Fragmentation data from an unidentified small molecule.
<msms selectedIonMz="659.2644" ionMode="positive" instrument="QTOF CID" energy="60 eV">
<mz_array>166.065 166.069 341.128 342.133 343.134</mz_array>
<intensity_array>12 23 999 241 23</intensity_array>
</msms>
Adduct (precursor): [2M+Na]+. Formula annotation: C17H19FN2O3. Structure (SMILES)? CN(C)c1ccc(C(=O)Nc2ccc(OC)c(CO)c2)c(F)c1.
